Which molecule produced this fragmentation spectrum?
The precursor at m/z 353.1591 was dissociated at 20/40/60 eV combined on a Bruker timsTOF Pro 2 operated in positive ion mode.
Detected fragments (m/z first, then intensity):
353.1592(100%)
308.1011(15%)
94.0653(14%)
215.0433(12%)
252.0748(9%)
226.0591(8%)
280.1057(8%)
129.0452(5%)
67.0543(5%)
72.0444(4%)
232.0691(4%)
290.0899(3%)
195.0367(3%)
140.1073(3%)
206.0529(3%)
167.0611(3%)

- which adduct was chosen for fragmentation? [M+H]+
- Neutral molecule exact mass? 352.1511
- Calculated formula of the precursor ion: C17H20F3N4O+
- What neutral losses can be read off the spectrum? C2H7N (dimethylamine or ethylamine) to 308.1011
- Neutral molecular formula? C17H19F3N4O
- What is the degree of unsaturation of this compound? 9
- Please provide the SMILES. CN(C)C(=O)C1CCN(c2nc(C(F)(F)F)nc3ccccc23)CC1
- Annotated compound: N,N-dimethyl-1-[2-(trifluoromethyl)quinazolin-4-yl]piperidine-4-carboxamide
